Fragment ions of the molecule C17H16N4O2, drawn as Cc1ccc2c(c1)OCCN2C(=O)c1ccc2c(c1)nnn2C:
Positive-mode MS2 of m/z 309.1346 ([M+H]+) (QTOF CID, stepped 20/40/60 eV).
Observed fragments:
104.050 (13) C7H6N+, 117.022 (3), 132.046 (25) C8H6NO+, 133.064 (54) C9H9O+, 148.077 (6) C9H10NO+, 160.051 (22) C8H6N3O+, 189.078 (2) C9H9N4O+, 253.109 (4) C14H13N4O+, 309.135 (100) C17H17N4O2+
Ion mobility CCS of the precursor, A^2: 174.7
